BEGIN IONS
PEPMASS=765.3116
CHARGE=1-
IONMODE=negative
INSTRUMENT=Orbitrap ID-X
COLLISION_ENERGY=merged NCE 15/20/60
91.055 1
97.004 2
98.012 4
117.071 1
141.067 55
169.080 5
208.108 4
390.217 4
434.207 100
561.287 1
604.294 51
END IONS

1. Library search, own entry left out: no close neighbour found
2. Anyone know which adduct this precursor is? [M+HCOO]-
3. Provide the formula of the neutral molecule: C37H48N6O5S2
4. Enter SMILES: CC(C)c1nc(CN(C)C(=O)NC(C(=O)NC(Cc2ccccc2)CC(O)C(Cc2ccccc2)NC(=O)OCc2cncs2)C(C)C)cs1
5. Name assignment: ritonavir
